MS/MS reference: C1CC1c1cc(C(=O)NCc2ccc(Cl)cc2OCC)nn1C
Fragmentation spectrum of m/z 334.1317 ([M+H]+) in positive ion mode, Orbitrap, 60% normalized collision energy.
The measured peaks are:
79.054:10%
89.038:10%
95.049:20%
105.070:41%
113.015:12%
125.015:100%
133.065:10%
134.072:17%
141.010:80%
141.046:14%
167.082:19%
169.042:14%
